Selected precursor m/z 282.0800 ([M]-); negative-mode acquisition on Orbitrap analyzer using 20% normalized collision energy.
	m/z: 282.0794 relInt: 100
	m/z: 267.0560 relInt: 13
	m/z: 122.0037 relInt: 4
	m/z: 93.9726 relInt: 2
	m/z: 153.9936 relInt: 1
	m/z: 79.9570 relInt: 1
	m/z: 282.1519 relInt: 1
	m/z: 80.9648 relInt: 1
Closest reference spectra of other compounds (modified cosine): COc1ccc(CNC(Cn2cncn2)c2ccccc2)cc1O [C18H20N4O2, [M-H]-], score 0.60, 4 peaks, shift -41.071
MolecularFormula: C13H16NO4S+
Losses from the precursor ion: CH3 (a methyl radical) to 267.0560
Please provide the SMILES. COc1ccc2c(ccc[n+]2CCCS(=O)(=O)O)c1
